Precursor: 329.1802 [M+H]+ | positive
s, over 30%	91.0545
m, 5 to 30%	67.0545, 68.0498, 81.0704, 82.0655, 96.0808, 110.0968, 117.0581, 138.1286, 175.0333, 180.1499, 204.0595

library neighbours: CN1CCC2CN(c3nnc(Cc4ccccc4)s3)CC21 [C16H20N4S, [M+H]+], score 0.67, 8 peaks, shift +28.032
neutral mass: 328.1722
formula: C18H24N4S
smiles: c1ccc(Cc2nnc(N3CCCC(C4CCNC4)C3)s2)cc1
instrument: Bruker timsTOF Pro 2
collision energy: 60 eV
ccs: 180.2
